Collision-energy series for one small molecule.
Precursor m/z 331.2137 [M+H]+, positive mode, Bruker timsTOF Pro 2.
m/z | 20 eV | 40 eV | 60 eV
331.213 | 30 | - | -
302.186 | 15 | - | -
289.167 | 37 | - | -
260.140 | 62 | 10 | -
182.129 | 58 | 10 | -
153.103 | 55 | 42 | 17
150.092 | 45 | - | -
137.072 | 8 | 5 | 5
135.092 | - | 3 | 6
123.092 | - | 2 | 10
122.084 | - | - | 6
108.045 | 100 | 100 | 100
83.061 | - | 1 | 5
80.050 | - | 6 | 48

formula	C18H26N4O2
smiles	CC(C)Oc1ccc(CNCC2CCOC2c2ccnn2C)cn1
